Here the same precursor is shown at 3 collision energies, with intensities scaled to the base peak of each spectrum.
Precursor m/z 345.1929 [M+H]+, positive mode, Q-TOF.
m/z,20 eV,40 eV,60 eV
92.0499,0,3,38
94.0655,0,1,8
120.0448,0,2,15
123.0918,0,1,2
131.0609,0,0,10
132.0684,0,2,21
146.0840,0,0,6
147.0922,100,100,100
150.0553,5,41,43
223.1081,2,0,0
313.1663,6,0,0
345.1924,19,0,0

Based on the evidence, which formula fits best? C18H24N4O3. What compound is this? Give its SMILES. COc1nc(C)ccc1C(=O)N1CC(OC)CC1c1nc(C)c(C)[nH]1.
